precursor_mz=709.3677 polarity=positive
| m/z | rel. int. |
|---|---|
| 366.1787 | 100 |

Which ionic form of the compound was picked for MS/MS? [2M+Na]+. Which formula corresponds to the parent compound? C19H25N3O3. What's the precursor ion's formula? C38H50N6NaO6+. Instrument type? Bruker timsTOF Pro 2. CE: 40 eV. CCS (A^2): 261.4.
